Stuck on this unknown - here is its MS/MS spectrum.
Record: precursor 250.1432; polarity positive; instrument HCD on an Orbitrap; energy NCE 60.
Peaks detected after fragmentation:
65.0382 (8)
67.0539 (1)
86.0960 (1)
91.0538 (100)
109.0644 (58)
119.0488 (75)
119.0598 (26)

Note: [M+H]+ assumed; M = 250.1432 - 1.0073 = 249.1359 Da.
Neutral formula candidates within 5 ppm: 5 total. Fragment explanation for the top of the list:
C12H21F2NS -1.4 ppm, 4%
C8H20N5O2P +1.9 ppm, 25%
C14H19NO3 -2.3 ppm, 90%
C7H16FN7O2 +3.9 ppm, 53%
Record: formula C14H19NO3; mass accuracy -2.3 ppm; RDBE 6; chosen by fragment support.
Fragment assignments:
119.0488 C8H7O+, loss of C6H13NO2
91.0538 C7H7+, loss of C7H13NO3
65.0382 C5H5+, loss of C9H15NO3
Substructures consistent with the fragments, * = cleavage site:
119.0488 *C(=O)c1cccc(C)c1
91.0538 *c1cccc(C)c1
Note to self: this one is Cc1cccc(C(=O)NC(CC(C)C)C(=O)O)c1, C14H19NO3.
